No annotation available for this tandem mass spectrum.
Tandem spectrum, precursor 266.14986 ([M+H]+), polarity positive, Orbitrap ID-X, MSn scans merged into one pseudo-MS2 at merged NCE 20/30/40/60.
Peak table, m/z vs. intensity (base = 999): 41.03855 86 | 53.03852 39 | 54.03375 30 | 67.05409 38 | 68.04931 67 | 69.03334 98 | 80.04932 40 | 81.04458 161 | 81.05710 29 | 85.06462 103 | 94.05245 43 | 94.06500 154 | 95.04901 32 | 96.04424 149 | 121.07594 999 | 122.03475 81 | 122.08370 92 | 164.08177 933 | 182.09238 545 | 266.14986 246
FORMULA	C13H19N3O3
SMILES	O=C(NOC1CCCCO1)C1CCCn2nccc21
